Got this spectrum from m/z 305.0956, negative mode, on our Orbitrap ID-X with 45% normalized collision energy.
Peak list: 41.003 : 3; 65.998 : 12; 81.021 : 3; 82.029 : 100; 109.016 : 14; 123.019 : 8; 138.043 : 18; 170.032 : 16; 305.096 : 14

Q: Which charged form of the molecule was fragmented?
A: [M-H]-
Q: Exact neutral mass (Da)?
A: 306.1038
Q: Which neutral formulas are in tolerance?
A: C9H19N6O2PS (+0.3 ppm), C14H20ClFO4 (-1.8 ppm), C15H18N2O3S (-3.1 ppm); 27 CHNOPSFCl formulas within 5 ppm
Q: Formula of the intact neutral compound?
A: C15H18N2O3S
Q: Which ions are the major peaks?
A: 138.043 C6H6N2O2-; 123.019 C5H3N2O2-; 109.016 C5H3NO2-; 82.029 C4H4NO-; 65.998 C3NO-
Q: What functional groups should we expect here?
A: amide; thiophene
Q: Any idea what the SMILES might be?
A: Cc1oncc1C(=O)NCC1(c2cccs2)CCOCC1
